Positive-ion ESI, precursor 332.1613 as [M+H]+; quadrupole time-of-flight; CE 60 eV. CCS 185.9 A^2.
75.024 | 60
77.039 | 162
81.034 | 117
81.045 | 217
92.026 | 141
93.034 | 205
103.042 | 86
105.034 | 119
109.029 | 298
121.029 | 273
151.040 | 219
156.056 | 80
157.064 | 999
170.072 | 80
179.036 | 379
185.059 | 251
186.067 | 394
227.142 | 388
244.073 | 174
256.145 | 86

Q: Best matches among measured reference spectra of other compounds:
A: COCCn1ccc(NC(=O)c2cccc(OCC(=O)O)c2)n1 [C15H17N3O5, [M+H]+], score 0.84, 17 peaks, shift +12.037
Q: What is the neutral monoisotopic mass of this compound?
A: 331.1532
Q: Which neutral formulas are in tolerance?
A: C17H21N3O4 (+2.5 ppm), C9H25N5O6S (+4.4 ppm), C14H25N3O4S (-7.7 ppm), C12H19F2N7O2 (-8.5 ppm); 44 CHNOPSFCl formulas within 10 ppm
Q: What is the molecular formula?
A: C17H21N3O4
Q: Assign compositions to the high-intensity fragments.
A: 186.067 C10H8N3O+, 151.040 C8H7O3+, 121.029 C7H5O2+, 93.034 C6H5O+, 81.045 C4H5N2+
Q: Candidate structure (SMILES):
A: c1cc(OCC(=O)O)cc(C(=O)Nc2ccn(CCC(C)C)n2)c1
